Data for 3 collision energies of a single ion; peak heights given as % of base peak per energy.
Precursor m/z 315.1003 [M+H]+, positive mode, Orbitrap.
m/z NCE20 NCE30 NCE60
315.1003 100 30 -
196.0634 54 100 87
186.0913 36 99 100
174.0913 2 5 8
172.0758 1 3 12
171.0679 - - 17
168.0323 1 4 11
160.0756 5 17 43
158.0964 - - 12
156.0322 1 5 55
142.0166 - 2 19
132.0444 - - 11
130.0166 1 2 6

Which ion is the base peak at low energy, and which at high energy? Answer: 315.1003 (C16H16ClN4O+) and 186.0913 (C12H12NO+), respectively.
Fragments	196.0634 C9H11ClN3+; 186.0913 C12H12NO+; 172.0758 C11H10NO+; 168.0323 C7H7ClN3+; 160.0756 C10H10NO+; 158.0964 C11H12N+; 156.0322 C6H7ClN3+; 142.0166 C5H5ClN3+
Formula	C16H15ClN4O
Smiles	Clc1cnc(N2CCCC(c3nc4ccccc4o3)C2)nc1
